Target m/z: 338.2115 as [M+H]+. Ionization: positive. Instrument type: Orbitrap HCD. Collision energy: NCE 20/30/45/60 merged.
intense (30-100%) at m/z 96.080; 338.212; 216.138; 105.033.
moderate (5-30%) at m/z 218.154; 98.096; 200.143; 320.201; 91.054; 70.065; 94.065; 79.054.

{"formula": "C22H27NO2", "smiles": "OC(CC1CCCC(CC(=O)c2ccccc2)N1C)c1ccccc1", "name": "lobeline", "main_genus": "Lobelia"}
